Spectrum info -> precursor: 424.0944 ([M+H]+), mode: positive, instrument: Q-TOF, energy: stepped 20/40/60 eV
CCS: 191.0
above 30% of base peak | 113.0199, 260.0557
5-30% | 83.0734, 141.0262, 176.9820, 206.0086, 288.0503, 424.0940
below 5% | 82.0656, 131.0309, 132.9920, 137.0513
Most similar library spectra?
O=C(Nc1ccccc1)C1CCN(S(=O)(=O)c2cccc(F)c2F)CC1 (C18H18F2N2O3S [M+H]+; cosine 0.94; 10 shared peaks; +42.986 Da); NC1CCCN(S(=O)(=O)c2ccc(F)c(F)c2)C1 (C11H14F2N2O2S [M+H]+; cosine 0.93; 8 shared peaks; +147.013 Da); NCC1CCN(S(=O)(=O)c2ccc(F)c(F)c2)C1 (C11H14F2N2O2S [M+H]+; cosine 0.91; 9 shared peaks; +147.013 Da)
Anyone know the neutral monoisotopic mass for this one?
423.0864
Formulas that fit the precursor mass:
C15H28Cl2FNO3S2 (-0.1 ppm), C19H16F3N3O3S (+1.6 ppm), C15H15F2N9S2 (+2.7 ppm), C15H15F5N5O2P (-2.9 ppm), C14H20ClF5N3O2P (-7.2 ppm); 232 CHNOPSFCl formulas within 10 ppm
So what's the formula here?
C19H16F3N3O3S
Main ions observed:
260.0557 C11H12F2NO2S+; 206.0086 C7H6F2NO2S+; 176.9820 C6H3F2O2S+; 113.0199 C6H3F2+; 83.0734 C5H9N+
Any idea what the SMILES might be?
O=S(=O)(c1cc(F)cc(F)c1)N1CCCC(c2nc(-c3ccc(F)cc3)no2)C1
